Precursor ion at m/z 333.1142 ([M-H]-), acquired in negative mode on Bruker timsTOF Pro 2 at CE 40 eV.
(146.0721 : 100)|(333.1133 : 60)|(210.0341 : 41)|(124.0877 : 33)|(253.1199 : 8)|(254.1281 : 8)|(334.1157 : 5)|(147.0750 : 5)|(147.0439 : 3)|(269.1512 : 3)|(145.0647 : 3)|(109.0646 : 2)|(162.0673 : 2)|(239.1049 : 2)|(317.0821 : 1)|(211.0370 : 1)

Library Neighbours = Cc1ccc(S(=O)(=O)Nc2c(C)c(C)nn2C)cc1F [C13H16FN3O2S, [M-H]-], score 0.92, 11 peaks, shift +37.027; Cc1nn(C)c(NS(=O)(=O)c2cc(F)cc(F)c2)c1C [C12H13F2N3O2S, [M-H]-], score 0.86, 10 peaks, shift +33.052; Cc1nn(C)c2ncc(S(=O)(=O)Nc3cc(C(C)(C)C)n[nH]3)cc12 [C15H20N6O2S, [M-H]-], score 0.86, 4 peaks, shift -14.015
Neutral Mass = 334.1212
Formula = C14H18N6O2S
Fragments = 210.0341 C8H8N3O2S-; 146.0721 C8H8N3-; 124.0877 C6H10N3-
Groups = sulfonamide, pyridine, pyrazole
Smiles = Cc1nn(C)c(NS(=O)(=O)c2cnc3c(c2)c(C)nn3C)c1C
